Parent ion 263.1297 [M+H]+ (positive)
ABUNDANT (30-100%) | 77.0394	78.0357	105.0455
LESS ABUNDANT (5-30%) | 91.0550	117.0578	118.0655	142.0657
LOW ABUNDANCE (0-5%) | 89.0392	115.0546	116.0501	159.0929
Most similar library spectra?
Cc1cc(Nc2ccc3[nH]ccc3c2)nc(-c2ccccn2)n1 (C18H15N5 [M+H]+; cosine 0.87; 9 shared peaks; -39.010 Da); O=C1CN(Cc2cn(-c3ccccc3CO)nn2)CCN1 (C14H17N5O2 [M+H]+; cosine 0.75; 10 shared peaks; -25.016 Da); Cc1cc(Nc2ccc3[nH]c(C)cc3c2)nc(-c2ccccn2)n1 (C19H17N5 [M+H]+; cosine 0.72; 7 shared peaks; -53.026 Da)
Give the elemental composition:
C16H14N4
Molecular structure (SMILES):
Cc1cc(Nc2ccccc2)nc(-c2ccccn2)n1
Name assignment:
6-methyl-N-phenyl-2-(pyridin-2-yl)pyrimidin-4-amine
Instrument:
Bruker timsTOF Pro 2
Energy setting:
60 eV
CCS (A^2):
163.0
